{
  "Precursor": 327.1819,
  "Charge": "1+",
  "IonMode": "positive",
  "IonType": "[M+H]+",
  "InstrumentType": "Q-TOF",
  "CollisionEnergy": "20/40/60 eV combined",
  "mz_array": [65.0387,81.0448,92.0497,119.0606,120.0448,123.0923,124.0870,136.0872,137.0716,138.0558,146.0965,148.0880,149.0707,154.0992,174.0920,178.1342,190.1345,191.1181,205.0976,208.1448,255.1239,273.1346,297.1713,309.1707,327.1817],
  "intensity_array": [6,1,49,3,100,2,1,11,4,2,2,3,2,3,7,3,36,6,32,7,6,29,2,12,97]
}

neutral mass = 326.1743
precursor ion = C18H23N4O2+
fragments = 273.1346 C14H17N4O2+, 205.0976 C11H13N2O2+, 190.1345 C11H16N3+, 120.0448 C7H6NO+, 92.0497 C6H6N+
formula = C18H22N4O2
rdbe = 10
groups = amide, pyridine, pyrazole
smiles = Cc1ccncc1C(=O)NC1CCOC1c1cnn(CC2CC2)c1
name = N-[(2R,3S)-2-[1-(cyclopropylmethyl)-1H-pyrazol-4-yl]oxolan-3-yl]-4-methylpyridine-3-carboxamide
